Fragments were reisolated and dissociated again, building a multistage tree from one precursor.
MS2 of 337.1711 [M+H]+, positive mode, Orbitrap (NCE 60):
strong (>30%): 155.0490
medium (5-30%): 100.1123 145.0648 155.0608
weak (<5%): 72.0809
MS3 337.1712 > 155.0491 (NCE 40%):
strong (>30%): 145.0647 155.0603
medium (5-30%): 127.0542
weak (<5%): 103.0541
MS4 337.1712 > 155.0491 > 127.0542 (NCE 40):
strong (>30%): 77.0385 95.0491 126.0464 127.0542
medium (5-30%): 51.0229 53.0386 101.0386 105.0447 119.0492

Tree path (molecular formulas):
C21H22FN2O+ -(C10H15FN2)-> C11H7O+ -(CO)-> C10H7+
Question: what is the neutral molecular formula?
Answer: C21H21FN2O
Question: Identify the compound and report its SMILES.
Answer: CN(C)C(CNC(=O)c1ccc2ccccc2c1)c1ccc(F)cc1
